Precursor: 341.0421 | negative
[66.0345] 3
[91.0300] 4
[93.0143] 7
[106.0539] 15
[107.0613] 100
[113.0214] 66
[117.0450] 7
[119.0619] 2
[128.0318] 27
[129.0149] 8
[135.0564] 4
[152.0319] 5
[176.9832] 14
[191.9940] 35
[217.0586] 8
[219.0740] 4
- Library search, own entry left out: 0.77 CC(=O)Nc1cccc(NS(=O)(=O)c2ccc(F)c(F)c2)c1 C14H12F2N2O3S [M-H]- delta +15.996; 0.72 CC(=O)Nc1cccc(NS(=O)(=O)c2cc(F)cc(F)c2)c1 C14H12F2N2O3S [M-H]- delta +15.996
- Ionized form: [M-H]-
- Calc. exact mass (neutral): 342.0486
- Proposed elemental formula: C14H12F2N2O4S
- Predicted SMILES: O=S(=O)(Nc1cccc(NC(=O)CO)c1)c1ccc(F)c(F)c1
- Which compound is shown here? N-[3-(3,4-difluorobenzenesulfonamido)phenyl]-2-hydroxyacetamide
- Which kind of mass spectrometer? Bruker timsTOF Pro 2
- Energy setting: 60 eV
- CCS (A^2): 171.9
